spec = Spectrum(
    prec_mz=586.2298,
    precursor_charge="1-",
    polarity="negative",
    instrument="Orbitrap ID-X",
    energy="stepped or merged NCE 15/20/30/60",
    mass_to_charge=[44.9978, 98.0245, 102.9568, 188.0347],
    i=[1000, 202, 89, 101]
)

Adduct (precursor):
[M+HCOO]-
Q: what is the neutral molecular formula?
C29H35NO9
Unsaturation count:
13
To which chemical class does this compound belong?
Steroids and steroid derivatives / Steroid lactones
Report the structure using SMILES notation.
O(C(C)=O)C1CCC2(C)C(CC(O)C3(C)Oc4cc(-c5cccnc5)oc(=O)c4C(O)C23)C1(C)COC(C)=O
So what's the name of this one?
7-deacetylpyripyropene A
Source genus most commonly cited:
Aspergillus
